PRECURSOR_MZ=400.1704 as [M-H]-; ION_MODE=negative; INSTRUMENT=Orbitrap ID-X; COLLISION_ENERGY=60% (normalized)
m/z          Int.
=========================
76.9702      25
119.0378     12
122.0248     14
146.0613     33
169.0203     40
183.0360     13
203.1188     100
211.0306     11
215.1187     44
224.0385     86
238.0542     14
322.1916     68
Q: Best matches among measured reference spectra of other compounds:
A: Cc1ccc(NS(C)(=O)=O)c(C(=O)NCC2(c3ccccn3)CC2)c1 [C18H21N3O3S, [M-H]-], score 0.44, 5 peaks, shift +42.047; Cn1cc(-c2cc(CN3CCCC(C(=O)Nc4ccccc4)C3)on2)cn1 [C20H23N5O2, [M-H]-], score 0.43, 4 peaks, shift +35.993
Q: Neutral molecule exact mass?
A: 401.1773
Q: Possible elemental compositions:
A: C21H27N3O3S (+0.9 ppm), C21H25ClFN5 (-1.4 ppm), C19H29F2N3S2 (+1.4 ppm), C20H32ClNO3S (-3.7 ppm); 51 CHNOPSFCl formulas within 5 ppm
Q: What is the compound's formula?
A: C21H27N3O3S
Q: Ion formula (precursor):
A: C21H26N3O3S-
Q: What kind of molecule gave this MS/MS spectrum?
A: Organic oxygen compounds > Organooxygen compounds > Carbonyl compounds
Q: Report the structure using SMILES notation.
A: Cc1cccc(CCN2CCC(C(=O)c3ccc(NS(C)(=O)=O)cc3)CC2)n1
